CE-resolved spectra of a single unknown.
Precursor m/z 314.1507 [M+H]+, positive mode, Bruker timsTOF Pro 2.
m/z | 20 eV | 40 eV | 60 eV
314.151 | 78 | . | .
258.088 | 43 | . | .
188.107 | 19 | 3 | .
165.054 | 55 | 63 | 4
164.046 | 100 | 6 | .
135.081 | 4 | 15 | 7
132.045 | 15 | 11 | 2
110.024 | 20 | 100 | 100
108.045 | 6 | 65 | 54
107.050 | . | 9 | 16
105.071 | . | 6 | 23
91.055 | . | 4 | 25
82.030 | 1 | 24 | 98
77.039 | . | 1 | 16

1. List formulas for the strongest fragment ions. 258.088 C13H12N3O3+; 164.046 C7H6N3O2+; 135.081 C9H11O+; 107.050 C7H7O+; 105.071 C8H9+; 91.055 C7H7+; 82.030 C4H4NO+; 77.039 C6H5+
2. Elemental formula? C17H19N3O3
3. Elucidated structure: Cc1ncoc1-c1nnc(COc2ccc(C(C)(C)C)cc2)o1
